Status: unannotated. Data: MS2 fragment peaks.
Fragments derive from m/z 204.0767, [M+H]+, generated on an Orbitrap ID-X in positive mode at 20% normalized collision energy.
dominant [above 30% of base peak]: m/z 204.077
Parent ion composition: C10H10N3O2+
What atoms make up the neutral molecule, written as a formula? C10H9N3O2
Candidate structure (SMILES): Cn1cc(C(=O)O)c(-c2cccnc2)n1
